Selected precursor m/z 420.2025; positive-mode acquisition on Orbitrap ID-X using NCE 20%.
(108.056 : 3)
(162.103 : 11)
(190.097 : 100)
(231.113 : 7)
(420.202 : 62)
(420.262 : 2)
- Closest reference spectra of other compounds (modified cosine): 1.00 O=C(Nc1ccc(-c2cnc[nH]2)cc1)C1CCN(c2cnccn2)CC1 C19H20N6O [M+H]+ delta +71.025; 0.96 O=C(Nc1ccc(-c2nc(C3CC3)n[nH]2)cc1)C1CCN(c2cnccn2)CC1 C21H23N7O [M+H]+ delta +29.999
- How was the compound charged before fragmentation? [M+H]+
- Molecule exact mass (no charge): 419.1957
- Possible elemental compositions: C19H30FNO8 (-0.8 ppm), C23H25N5O3 (-1.2 ppm), C15H27ClFN9O2 (-1.9 ppm), C16H30N5O6P (+4.4 ppm); 53 CHNOPSFCl formulas within 5 ppm
- Best-fit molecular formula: C23H25N5O3
- Peak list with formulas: 231.113 C13H15N2O2+, 190.097 C10H12N3O+, 162.103 C9H12N3+
- Identify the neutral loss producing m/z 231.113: C10H11N3O
- Any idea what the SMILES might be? COc1cc(OC)cc(-c2cccc(NC(=O)C3CCN(c4cnccn4)CC3)n2)c1
